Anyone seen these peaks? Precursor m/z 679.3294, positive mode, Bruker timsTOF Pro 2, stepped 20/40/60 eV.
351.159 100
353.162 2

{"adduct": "[2M+Na]+", "formula": "C18H21FN4O", "fragments": "351.159 C18H21FN4NaO+"}
